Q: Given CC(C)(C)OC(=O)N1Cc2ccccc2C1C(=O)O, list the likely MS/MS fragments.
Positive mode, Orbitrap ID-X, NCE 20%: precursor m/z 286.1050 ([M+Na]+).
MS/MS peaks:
MAJOR (30-100%):
286.105 [C14H17NNaO4+]
MODERATE (5-30%):
257.066 [C12H12NNaO4+]	258.073 [C12H13NNaO4+]
